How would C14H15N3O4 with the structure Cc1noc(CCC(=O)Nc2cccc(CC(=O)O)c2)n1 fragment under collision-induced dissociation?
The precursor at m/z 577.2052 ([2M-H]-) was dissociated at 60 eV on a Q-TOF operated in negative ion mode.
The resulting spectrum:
96.0456 11% C5H6NO-, 98.0246 11%, 106.0659 8% C7H8N-, 132.0464 2% C8H6NO-, 144.0454 2% C9H6NO-,
145.0768 14%, 158.0613 6% C10H8NO-, 160.0765 47% C10H10NO-, 188.0714 100% C11H10NO2-, 201.1044 2%,
244.1089 14% C13H14N3O2-
Collision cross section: 233.3
